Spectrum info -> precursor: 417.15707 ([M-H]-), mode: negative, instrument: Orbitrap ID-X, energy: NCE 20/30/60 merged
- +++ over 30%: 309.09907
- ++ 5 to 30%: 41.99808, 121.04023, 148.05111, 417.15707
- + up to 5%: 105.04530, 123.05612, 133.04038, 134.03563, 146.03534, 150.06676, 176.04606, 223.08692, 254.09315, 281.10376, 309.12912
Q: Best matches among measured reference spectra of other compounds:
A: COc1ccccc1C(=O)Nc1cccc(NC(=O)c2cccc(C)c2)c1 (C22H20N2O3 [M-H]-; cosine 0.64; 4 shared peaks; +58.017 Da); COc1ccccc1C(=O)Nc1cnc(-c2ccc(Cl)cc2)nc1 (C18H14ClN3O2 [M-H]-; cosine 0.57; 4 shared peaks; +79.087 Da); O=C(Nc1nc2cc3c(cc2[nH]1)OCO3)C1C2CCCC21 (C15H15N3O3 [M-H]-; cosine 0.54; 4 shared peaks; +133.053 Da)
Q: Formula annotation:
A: C23H22N4O4
Q: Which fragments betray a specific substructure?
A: 41.99808 = cyanate
Q: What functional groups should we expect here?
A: amide; carbamate; benzene ring; pyrimidine
Q: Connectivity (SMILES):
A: O=C(NCc1ccc(C(=O)N2CCc3c(nc[nH]c3=O)C2)cc1)OCc1ccccc1
